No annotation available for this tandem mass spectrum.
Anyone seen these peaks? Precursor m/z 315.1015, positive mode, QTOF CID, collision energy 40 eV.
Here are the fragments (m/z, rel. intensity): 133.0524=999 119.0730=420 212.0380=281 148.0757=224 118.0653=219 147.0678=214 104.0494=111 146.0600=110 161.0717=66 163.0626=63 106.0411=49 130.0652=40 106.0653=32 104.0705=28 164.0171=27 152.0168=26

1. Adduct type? [M+H]+
2. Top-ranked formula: C13H18N2O5S
3. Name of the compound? methyl (2S)-2-[(2-methanesulfonamido-5-methylphenyl)formamido]propanoate
4. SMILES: COC(=O)C(C)NC(=O)c1cc(C)ccc1NS(C)(=O)=O
